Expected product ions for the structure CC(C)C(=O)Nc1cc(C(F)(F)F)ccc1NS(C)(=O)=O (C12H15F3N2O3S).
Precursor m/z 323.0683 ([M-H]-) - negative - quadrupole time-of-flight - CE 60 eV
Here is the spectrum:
(155.0431 100) <C7H5F2N2->; (181.0222 46) <C8H3F2N2O->; (211.0483 21) <C10H6F3N2->; (115.0306 21); (201.0283 14) <C8H4F3N2O->; (175.0484 12) <C7H6F3N2->; (63.9634 11) <O2S->; (227.0801 10) <C11H10F3N2->; (78.9871 10) <CH3O2S->; (135.0361 10); (161.0160 7); (133.0213 4)
